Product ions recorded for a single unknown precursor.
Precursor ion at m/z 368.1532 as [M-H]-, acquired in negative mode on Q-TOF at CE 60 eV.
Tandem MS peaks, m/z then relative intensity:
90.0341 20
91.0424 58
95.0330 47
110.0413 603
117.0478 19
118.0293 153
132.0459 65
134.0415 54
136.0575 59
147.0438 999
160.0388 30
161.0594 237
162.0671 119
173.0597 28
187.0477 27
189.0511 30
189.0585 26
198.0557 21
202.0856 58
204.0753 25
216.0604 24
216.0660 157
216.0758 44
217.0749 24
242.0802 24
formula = C19H20FN5O2
name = 4-[4-(4-fluorophenyl)piperazine-1-carbonyl]-1,6-dimethyl-1H,2H,3H-pyrazolo[3,4-b]pyridin-3-one
smiles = Cc1cc(C(=O)N2CCN(c3ccc(F)cc3)CC2)c2c(=O)[nH]n(C)c2n1
